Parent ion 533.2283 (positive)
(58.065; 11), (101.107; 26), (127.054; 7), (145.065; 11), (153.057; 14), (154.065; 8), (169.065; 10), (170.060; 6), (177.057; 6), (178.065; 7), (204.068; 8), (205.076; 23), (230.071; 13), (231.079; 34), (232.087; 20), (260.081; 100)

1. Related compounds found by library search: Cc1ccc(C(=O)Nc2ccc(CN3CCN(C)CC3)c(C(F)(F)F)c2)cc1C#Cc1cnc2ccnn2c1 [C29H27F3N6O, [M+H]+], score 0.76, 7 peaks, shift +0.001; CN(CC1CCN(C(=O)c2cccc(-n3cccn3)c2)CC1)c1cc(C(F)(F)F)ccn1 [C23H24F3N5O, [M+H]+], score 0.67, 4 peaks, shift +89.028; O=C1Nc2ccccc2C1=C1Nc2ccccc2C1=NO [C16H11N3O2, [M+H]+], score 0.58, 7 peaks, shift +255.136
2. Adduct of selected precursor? [M+H]+
3. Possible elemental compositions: C25H39Cl2FN4OS (+0.9 ppm), C29H27F3N6O (+2.2 ppm), C19H39F2N6O3PS2 (-3.9 ppm); 204 CHNOPSFCl formulas within 5 ppm
4. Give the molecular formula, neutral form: C29H27F3N6O
5. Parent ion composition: C29H28F3N6O+
6. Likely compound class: Benzenoids > Benzene and substituted derivatives > Anilides
7. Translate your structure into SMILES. Cc1ccc(C(=O)Nc2ccc(CN3CCN(C)CC3)c(C(F)(F)F)c2)cc1C#Cc1cnc2cccnn12
8. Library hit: Ponatinib
9. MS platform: Orbitrap ID-X, MSn scans merged into one pseudo-MS2
10. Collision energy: merged NCE 20/30/40/60
